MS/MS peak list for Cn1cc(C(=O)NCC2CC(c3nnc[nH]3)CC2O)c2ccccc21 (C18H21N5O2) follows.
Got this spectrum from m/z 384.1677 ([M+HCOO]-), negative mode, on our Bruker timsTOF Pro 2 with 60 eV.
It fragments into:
# major
162.0669 [C8H8N3O-]	146.0723 [C8H8N3-]	134.0728 [C7H8N3-]
# moderate
173.0720 [C10H9N2O-]	147.0444	136.0880 [C7H10N3-]	132.0569 [C7H6N3-]	131.0491	118.0419 [C6H4N3-]	108.0567 [C5H6N3-]	94.0401 [C4H4N3-]
# minor
261.1138	189.0785 [C9H9N4O-]	164.0838 [C8H10N3O-]	149.0588	144.0561 [C8H6N3-]	130.0647 [C9H8N-]	123.0453 [C7H7O2-]
Collision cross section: 189.1
